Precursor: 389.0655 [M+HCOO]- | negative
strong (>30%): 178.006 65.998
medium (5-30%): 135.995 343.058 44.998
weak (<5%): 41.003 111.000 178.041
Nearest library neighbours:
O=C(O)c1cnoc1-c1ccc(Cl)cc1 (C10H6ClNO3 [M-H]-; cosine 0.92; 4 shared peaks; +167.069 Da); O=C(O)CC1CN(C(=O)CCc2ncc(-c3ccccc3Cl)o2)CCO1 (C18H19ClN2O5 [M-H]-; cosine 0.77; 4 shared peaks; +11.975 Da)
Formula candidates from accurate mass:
C16H13ClN4O3 (-0.9 ppm), C13H16N2O7S (-1.5 ppm), C21H12O5 (-3.4 ppm), C14H17O8P (+3.5 ppm), C17H8N6O3 (+4.4 ppm); 58 CHNOPSFCl formulas within 5 ppm
Which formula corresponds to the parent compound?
C16H13ClN4O3
Top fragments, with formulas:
65.998 C3NO-, 41.003 C2HO-
Which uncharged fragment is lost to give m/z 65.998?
C14H14ClN3O4
Which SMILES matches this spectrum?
Cn1nc(C(=O)NCc2cc(-c3ccc(Cl)cc3)on2)ccc1=O
Which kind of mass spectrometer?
Orbitrap ID-X, MSn scans merged into one pseudo-MS2
Collision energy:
stepped or merged NCE 15/20/40/60
